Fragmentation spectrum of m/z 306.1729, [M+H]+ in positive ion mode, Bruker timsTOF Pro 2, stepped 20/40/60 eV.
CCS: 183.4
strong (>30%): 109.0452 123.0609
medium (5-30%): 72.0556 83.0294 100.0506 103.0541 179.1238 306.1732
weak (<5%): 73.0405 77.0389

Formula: C15H20FN5O
Smiles: CC(C)(C)CC(NC(=O)Cn1cnnn1)c1ccc(F)cc1
